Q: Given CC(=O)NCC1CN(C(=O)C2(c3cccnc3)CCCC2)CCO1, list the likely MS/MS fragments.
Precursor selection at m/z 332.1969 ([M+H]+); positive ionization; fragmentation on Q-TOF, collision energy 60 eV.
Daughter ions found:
strong (>30%): 92.0498 146.0970
medium (5-30%): 117.0579 118.0654 130.0656 131.0731 144.0810
weak (<5%): 100.0759
